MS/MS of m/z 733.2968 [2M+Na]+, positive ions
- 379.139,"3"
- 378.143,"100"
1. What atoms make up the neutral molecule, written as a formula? C19H21N3O4
2. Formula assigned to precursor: C38H42N6NaO8+
3. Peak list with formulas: 378.143 C19H21N3NaO4+
4. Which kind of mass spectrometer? Bruker timsTOF Pro 2
5. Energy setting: 40 eV
6. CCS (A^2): 263.2
